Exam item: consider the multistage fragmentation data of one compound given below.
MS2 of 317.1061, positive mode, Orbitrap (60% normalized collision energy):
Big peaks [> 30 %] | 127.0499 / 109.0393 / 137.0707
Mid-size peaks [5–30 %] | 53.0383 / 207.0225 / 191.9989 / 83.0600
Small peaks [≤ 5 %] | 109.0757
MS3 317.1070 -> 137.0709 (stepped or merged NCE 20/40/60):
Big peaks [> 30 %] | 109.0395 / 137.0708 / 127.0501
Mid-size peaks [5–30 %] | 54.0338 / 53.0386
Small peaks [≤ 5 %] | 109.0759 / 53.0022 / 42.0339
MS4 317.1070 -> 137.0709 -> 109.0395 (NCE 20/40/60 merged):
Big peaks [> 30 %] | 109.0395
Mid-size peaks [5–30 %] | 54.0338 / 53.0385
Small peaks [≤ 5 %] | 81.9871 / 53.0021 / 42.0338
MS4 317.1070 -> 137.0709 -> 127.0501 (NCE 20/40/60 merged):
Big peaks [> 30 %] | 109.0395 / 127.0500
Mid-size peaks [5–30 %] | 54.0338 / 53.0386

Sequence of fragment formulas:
C15H17N4O2S+ -(C8H8N2OS)-> C7H9N2O+ -(C2H4)-> C5H5N2O+
1. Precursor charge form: [M+H]+
2. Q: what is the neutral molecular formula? C15H16N4O2S
3. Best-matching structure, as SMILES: CCn1nc(C)cc1C(=O)Nc1nc2ccc(OC)cc2s1
